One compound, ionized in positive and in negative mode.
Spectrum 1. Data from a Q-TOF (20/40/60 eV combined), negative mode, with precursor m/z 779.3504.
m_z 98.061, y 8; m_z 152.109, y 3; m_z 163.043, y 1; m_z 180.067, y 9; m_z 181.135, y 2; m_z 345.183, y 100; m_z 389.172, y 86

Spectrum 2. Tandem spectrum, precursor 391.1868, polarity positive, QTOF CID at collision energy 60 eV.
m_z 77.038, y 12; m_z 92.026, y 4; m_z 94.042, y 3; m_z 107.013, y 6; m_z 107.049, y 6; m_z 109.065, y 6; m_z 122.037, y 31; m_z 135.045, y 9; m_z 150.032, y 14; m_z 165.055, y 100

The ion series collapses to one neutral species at 390.1788 from 779.3504 as [2M-H]-; 390.1795 from 391.1868 as [M+H]+.
formula	C20H26N2O6
fragments	from the [2M-H]- precursor, 389.172 C20H25N2O6-, 345.183 C19H25N2O4-, 180.067 C9H10NO3-, 152.109 C9H14NO-, 98.061 C5H8NO-
name	1-{[1-(2,4-dimethoxybenzoyl)piperidin-4-yl]carbamoyl}cyclobutane-1-carboxylic acid
smiles	COc1ccc(C(=O)N2CCC(NC(=O)C3(C(=O)O)CCC3)CC2)c(OC)c1
